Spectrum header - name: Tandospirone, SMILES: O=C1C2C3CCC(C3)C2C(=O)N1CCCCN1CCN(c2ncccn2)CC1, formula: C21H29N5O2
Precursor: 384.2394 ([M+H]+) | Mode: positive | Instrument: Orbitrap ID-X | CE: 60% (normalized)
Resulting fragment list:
**S (>30%)** 122.0710
**M (5-30%)** 166.0860	178.0860	148.0867	196.0965	220.1329	150.1025
**W (<5%)** 95.0601	79.0540	120.0805	80.0492	150.0908
